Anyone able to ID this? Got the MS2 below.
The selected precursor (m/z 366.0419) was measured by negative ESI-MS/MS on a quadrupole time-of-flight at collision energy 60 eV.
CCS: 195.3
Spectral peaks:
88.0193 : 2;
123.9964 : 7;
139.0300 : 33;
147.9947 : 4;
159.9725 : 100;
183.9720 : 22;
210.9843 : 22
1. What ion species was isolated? [M-H]-
2. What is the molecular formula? C16H15Cl2N3O3
3. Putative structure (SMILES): CC1(C(=O)O)CCN(C(=O)c2ccn(-c3ccc(Cl)c(Cl)c3)n2)C1
4. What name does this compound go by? 1-[1-(3,4-dichlorophenyl)-1H-pyrazole-3-carbonyl]-3-methylpyrrolidine-3-carboxylic acid
